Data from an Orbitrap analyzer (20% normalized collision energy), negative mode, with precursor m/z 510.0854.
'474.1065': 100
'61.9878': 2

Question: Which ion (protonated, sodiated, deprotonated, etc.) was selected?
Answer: [M+Cl]-
Question: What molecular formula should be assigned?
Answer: C18H23F2N5O4S2
Question: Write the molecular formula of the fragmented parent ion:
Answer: C18H23ClF2N5O4S2-
Question: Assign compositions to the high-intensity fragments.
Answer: 474.1065 C18H22F2N5O4S2-
Question: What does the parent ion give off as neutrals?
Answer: ClH (hydrogen chloride) to 474.1065
Question: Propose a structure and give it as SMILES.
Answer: CC(Nc1cc(NS(=O)(=O)N2CCC2)nc(SCc2cccc(F)c2F)n1)C(O)CO
